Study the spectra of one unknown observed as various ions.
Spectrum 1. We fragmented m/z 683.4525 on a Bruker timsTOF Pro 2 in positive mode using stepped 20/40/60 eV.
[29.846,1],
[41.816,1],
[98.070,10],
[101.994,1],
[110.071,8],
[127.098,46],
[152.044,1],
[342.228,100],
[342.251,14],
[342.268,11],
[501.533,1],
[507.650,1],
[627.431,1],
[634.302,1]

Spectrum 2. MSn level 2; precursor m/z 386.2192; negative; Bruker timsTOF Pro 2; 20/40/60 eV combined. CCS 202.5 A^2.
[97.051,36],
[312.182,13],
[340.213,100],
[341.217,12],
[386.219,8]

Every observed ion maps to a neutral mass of 341.2226 from 683.4525 as [2M+H]+; 341.2210 from 386.2192 as [M+HCOO]-.
FORMULA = C19H27N5O
FRAGMENTS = from the [M+HCOO]- precursor, 340.213 C19H26N5O-, 312.182 C17H22N5O-, 97.051 C3H5N4-
SMILES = CCn1cnnc1CNC(=O)NCC1CCC(c2ccccc2)CC1
